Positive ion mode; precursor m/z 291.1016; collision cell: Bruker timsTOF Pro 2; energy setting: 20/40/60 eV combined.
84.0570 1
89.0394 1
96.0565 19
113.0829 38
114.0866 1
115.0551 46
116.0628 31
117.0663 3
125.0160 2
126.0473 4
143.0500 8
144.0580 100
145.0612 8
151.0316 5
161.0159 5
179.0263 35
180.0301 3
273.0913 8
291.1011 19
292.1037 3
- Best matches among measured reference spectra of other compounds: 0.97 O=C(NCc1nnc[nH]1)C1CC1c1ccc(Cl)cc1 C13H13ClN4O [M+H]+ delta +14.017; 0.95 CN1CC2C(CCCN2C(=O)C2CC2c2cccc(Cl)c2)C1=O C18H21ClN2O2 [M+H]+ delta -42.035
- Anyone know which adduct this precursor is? [M+H]+
- Possible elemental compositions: C14H15ClN4O (+3.0 ppm), C16H15FO4 (-3.8 ppm), C7H17F2N4O4P (-4.2 ppm), C14H14F4O2 (+4.6 ppm), C17H13F3O (+8.5 ppm); 46 CHNOPSFCl formulas within 10 ppm
- Determine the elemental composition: C14H15ClN4O
- Give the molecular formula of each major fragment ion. 179.0263 C10H8ClO+, 115.0551 C9H7+, 113.0829 C4H9N4+
- Going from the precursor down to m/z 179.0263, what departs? C4H8N4
- Total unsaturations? 9
- What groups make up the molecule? amide, benzene ring, aryl chloride
- Annotation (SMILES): Cc1nc(CNC(=O)C2CC2c2ccc(Cl)cc2)n[nH]1
